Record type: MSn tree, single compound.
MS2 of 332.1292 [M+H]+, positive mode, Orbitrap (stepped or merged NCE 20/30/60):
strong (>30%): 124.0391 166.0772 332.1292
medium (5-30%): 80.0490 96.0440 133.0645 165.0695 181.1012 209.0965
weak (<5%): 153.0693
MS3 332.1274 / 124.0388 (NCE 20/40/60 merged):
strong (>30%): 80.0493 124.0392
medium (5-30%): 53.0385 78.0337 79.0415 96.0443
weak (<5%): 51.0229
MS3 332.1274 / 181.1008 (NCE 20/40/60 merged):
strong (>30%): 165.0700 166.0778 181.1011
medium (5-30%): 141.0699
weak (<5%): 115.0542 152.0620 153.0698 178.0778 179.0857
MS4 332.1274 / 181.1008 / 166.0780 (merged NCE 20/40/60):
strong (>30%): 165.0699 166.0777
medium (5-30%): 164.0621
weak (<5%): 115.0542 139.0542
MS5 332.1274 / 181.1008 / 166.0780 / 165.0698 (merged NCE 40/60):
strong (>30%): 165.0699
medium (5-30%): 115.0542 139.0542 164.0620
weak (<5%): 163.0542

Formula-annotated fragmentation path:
C21H18NO3+, minus C15H12O gives C6H6NO2+
C21H18NO3+, minus C7H5NO3 gives C14H13+, minus CH3 gives C13H10+, minus H gives C13H9+
formula	C21H17NO3
smiles	Cc1ccc(C(=O)C(OC(=O)c2ccncc2)c2ccccc2)cc1
name	2-(4-methylphenyl)-2-oxo-1-phenylethyl isonicotinate
